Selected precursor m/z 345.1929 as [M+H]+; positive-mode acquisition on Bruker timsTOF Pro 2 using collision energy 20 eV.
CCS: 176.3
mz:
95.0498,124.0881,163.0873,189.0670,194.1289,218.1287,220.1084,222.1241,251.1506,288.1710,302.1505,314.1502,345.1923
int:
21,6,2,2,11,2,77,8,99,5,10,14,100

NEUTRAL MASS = 344.1848
CANDIDATE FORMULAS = C18H24N4O3 (+2.3 ppm), C10H28N6O5S (+4.2 ppm), C13H24F4N4O2 (+6.1 ppm), C14H30ClFN2O4 (-6.4 ppm); 41 CHNOPSFCl formulas within 10 ppm
FORMULA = C18H24N4O3
FRAGMENTS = 251.1506 C12H19N4O2+; 220.1084 C11H14N3O2+; 95.0498 C6H7O+
SMILES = C1CC(C(=O)N(C)Cc2ccoc2C)C(c2nccn2C)N(C)C1=O
